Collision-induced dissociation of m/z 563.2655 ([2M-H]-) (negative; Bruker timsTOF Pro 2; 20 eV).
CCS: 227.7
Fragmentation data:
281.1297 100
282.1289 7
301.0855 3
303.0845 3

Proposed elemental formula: C17H18N2O2
Determine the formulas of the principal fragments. 281.1297 C17H17N2O2-
Total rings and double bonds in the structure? 10
